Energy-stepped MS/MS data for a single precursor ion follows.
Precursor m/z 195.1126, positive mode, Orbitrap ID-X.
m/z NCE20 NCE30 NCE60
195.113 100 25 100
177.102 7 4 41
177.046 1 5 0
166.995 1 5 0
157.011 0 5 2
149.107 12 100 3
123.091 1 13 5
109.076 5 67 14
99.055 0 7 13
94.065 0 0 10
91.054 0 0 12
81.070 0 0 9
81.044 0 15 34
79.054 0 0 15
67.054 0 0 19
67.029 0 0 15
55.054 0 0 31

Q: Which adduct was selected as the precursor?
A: [M+H]+
Q: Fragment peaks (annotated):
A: 177.102 C10H13N2O+, 149.107 C9H13N2+, 123.091 C7H11N2+, 109.076 C6H9N2+, 99.055 C4H7N2O+, 81.044 C4H5N2+, 67.054 C5H7+, 67.029 C3H3N2+
Q: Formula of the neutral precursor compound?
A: C10H14N2O2
Q: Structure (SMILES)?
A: O=C(O)c1cc(C2CCCCC2)[nH]n1
